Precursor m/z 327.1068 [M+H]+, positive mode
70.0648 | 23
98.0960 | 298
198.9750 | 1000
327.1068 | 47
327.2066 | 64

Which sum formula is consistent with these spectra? C15H23BrN2O
Structure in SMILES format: COc1ccc(CN(C)C2CCN(C)CC2)cc1Br
MS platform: Orbitrap ID-X
Collision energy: NCE 30%
